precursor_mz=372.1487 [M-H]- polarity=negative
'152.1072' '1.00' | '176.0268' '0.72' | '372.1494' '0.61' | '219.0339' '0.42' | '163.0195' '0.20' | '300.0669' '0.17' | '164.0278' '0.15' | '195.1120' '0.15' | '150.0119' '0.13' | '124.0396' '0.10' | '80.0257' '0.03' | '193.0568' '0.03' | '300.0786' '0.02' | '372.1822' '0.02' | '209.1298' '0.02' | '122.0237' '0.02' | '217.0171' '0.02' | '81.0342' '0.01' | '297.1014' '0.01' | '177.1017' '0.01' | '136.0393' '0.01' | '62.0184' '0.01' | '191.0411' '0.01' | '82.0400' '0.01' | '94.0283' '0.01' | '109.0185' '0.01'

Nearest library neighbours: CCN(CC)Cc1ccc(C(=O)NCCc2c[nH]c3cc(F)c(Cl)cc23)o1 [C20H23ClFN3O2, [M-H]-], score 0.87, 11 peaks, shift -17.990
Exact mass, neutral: 373.1557
State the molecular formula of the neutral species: C20H24ClN3O2
Formula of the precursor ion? C20H23ClN3O2-
Structure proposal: CCN(CC)Cc1ccc(C(=O)NCCc2c[nH]c3c(Cl)cccc23)o1
MS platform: Bruker timsTOF Pro 2
Which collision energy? 40 eV
Collision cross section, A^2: 185.4
